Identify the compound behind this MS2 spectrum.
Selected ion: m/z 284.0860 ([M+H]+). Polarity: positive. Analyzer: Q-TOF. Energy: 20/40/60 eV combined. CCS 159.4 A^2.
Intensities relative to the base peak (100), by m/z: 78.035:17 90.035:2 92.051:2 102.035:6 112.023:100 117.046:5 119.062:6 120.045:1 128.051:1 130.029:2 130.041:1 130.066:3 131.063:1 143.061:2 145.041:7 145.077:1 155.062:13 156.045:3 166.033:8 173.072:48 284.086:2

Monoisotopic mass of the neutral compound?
283.0779
What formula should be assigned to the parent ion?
C15H14N3OS+
For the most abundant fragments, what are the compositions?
173.072 C10H9N2O+, 166.033 C8H8NOS+, 155.062 C10H7N2+, 145.041 C8H5N2O+, 119.062 C7H7N2+, 112.023 C5H6NS+, 102.035 C7H4N+, 78.035 C5H4N+
Any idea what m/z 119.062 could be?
C7H7N2+
Interpret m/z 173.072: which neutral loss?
C5H5NS
MolecularFormula:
C15H13N3OS
Unsaturation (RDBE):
11
Functional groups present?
amide, nitrile, thioether, benzene ring, pyridine
What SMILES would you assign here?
N#Cc1ccccc1NC(=O)CCSc1ccccn1
